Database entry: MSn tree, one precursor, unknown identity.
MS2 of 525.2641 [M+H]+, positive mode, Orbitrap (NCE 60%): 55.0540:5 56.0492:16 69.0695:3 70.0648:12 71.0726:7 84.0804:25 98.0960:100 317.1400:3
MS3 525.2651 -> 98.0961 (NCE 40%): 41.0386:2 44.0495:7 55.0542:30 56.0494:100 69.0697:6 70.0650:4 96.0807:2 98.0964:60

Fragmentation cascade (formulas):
C27H37N6O3S+ -(C21H25N5O3S)-> C6H12N+
What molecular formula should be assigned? C27H36N6O3S. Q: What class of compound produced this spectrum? Benzenesulfonamides. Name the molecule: Fedratinib. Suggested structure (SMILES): Cc1cnc(Nc2ccc(OCCN3CCCC3)cc2)nc1Nc1cccc(S(=O)(=O)NC(C)(C)C)c1.
